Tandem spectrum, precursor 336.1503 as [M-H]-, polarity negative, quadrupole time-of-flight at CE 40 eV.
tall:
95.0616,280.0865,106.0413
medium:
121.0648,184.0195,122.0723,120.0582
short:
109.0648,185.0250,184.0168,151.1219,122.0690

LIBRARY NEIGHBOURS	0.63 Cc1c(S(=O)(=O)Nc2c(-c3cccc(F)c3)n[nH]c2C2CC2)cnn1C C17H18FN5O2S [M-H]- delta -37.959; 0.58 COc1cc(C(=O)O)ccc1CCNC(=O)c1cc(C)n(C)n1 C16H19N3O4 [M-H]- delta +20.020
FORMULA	C15H23N5O2S
FRAGMENTS	280.0865 C11H14N5O2S-, 122.0723 C6H8N3-, 120.0582 C6H6N3-, 106.0413 C5H4N3-, 95.0616 C5H7N2-
NEUTRAL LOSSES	C4H8 (butene) to 280.0865
GROUPS	sulfonamide, pyrazole, pyrimidine
SMILES	Cc1cc(C)nc(NS(=O)(=O)c2c(C)nn(C(C)(C)C)c2C)n1
